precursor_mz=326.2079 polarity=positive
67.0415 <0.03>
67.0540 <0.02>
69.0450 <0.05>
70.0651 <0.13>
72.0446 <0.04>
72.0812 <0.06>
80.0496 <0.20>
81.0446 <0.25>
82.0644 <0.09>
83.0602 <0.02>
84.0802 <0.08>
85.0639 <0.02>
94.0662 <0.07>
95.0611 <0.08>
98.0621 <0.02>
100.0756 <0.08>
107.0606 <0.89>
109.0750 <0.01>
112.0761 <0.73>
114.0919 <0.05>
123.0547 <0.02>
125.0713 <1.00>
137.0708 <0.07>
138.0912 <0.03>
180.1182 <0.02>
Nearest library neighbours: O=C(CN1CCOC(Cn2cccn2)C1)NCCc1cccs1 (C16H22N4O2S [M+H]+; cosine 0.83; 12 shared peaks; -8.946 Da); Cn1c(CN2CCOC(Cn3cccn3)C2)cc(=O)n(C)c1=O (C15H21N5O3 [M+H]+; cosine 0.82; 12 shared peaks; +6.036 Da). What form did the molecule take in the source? [M+H]+. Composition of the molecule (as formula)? C16H27N3O4. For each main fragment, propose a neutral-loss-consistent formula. 125.0713 C6H9N2O+; 112.0761 C6H10NO+; 107.0606 C6H7N2+. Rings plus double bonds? 5. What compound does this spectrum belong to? 1-[(oxolan-2-yl)methoxy]-3-{2-[(1H-pyrazol-1-yl)methyl]morpholin-4-yl}propan-2-ol. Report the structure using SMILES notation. OC(COCC1CCCO1)CN1CCOC(Cn2cccn2)C1. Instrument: Bruker timsTOF Pro 2. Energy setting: 60 eV. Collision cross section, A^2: 172.0.
